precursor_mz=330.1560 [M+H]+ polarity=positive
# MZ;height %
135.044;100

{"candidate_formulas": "C16H19N5O3 (-0.2 ppm), C15H27Cl2F2N (-0.4 ppm), C8H21ClFN9O2 (-1.1 ppm), C10H20N9O2P (+2.9 ppm); 19 CHNOPSFCl formulas within 5 ppm", "formula": "C16H19N5O3", "precursor_ion": "C16H20N5O3+", "groups": "urea, benzene ring, piperidine", "smiles": "O=C(NCc1ccc2c(c1)OCO2)N1CCC(n2nccn2)CC1", "instrument": "Orbitrap ID-X", "collision_energy": "NCE 15"}
